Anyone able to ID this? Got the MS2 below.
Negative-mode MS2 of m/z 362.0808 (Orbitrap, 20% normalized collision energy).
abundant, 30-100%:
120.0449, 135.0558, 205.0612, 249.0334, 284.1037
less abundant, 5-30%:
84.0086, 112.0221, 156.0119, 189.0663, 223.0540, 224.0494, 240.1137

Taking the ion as [M-H]-, the neutral mass is 362.0808 + 1.0073 = 363.0881 Da.
At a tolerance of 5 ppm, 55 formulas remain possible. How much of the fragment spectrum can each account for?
C11H18ClN7O3S +0.1 ppm, 86%
C10H18N7O4PS +0.6 ppm, 86%
C16H17N3O5S -2.2 ppm, 100%
C14H11F2N7O3 -2.9 ppm, 78%
Consensus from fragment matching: C16H17N3O5S (-2.2 ppm error, RDBE 10).
Fragment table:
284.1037 C15H14N3O3-, loss of CH2O2S
249.0334 C11H9N2O3S-, loss of C5H7NO2
205.0612 C10H9N2O3-, loss of C6H7NO2S
135.0558 C7H7N2O-, loss of C9H9NO4S
120.0449 C7H6NO-, loss of C9H10N2O4S
Putative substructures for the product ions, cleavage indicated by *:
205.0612 *C(=O)C(*)NC(=O)C(N)c1ccc(O)cc1
120.0449 *C(N)c1ccc(O)cc1
Assigned: cefadroxil / C16H17N3O5S / c1cc(C(N)C(=O)NC2C(=O)N3C(C(=O)O)=C(C)CSC23)ccc1O
Any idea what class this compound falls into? Beta lactams
